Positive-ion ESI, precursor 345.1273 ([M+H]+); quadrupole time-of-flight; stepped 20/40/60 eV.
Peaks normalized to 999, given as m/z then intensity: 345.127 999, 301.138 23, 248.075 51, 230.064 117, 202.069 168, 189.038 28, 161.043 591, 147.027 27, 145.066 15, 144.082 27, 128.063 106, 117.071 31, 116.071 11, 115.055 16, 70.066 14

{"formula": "C18H20N2O3S", "smiles": "Cc1ccc(-c2nc(C)sc2CC(=O)N2CCCC2C(=O)O)cc1"}
